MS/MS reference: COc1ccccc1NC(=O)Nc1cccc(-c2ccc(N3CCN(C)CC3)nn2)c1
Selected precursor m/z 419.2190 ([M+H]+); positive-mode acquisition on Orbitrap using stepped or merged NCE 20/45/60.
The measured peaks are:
major, over 30% at m/z 296.1507 419.2187.
moderate, 5 to 30% at m/z 97.0758 124.0755 150.1024 239.0928 265.1085.
minor, up to 5% at m/z 149.0229.
